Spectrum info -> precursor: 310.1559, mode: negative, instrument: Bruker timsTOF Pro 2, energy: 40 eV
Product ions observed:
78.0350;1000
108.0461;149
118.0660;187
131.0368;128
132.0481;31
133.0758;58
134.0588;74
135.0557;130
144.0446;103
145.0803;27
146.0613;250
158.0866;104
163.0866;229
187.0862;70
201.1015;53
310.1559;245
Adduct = [M-H]-
Neutral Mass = 311.1634
Precursor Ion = C18H20N3O2-
Fragments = 163.0866 C9H11N2O-, 146.0613 C9H8NO-, 78.0350 C5H4N-
Formula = C18H21N3O2
Rdbe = 10
Groups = amide, pyridine
Smiles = CC(CC(=O)NC1CCOC1c1cccnc1)c1cccnc1
